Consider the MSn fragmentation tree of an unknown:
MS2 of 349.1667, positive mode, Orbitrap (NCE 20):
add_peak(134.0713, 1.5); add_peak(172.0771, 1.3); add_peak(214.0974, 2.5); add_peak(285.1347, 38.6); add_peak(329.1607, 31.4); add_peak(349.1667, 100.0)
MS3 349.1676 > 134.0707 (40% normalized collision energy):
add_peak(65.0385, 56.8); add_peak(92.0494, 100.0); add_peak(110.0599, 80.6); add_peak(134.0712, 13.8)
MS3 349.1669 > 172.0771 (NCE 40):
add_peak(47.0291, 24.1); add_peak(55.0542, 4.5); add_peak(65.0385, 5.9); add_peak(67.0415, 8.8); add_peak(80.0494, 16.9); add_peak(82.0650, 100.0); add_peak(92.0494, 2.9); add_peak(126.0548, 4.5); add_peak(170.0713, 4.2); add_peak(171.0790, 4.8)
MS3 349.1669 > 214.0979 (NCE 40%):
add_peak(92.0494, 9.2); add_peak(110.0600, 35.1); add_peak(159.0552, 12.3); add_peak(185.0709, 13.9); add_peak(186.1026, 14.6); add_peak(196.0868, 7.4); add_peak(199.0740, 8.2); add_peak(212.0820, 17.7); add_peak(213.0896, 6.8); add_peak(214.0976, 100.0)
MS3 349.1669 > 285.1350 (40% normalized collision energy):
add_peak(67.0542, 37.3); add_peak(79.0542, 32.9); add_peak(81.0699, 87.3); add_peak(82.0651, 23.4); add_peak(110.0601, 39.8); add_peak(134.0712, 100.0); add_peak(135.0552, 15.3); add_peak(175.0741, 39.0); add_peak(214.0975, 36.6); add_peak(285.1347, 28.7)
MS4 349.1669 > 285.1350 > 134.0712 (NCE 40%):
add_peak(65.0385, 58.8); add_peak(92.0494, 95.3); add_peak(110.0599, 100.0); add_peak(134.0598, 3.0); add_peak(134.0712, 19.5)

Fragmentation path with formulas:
C17H22FN4O3+ -(C10H14FNO3)-> C7H8N3+
C17H22FN4O3+ -(C9H11N3O)-> C8H11FNO2+
C17H22FN4O3+ -(C5H10FNO2)-> C12H12N3O+
C17H22FN4O3+ -(C2H5FO)-> C15H17N4O2+ -(C8H9NO2)-> C7H8N3+
1. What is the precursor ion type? [M+H]+
2. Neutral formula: C17H21FN4O3
3. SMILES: Cc1cccc(-c2noc(CC3CCN(C(=O)OCCF)CC3)n2)n1
